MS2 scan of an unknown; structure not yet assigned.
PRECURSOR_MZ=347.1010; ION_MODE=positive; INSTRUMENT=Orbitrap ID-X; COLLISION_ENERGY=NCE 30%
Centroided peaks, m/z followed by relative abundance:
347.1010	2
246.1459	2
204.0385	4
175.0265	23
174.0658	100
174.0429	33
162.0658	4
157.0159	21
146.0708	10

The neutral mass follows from [M+H]+ as 347.1010 - 1.0073 = 346.0937 Da.
Mass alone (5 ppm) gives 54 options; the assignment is C15H15ClN6O2, error -2.2 ppm, RDBE 11.
Breaking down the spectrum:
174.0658 C9H8N3O+, loss of C6H8ClN3O
174.0429 C6H9ClN3O+, loss of C9H7N3O
162.0658 C8H8N3O+, loss of C7H8ClN3O
157.0159 C6H6ClN2O+, loss of C9H10N4O
146.0708 C8H8N3+, loss of C7H8ClN3O2
Putative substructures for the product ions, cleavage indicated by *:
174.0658 *CCc1nc2cc[nH]n2c(=O)c1C*
174.0429 *N(*)C(=O)c1nn(CC)cc1Cl
157.0159 *C(=O)c1nn(CC)cc1Cl
It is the C15H15ClN6O2 compound drawn as CCn1cc(Cl)c(C(=O)N2CCc3nc4cc[nH]n4c(=O)c3C2)n1.
